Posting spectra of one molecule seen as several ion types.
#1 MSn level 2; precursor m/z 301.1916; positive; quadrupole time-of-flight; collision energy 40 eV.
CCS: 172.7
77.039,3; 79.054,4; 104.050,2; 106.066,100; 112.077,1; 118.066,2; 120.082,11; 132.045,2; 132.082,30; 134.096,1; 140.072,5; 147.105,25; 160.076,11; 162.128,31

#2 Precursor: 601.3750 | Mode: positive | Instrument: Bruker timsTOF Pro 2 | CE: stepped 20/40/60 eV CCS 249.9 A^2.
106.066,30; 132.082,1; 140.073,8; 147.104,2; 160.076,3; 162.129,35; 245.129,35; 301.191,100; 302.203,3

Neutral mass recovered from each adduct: 300.1843 from 301.1916 as [M+H]+, 300.1839 from 601.3750 as [2M+H]+.
- Proposed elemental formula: C18H24N2O2
- Which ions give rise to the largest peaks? from the [2M+H]+ precursor, 301.191 C18H25N2O2+, 245.129 C14H17N2O2+, 162.129 C11H16N+, 140.073 C7H10NO2+, 106.066 C7H8N+
- Write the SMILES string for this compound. CC(CC)c1ccccc1N1CC(C(=O)NC2CC2)CC1=O
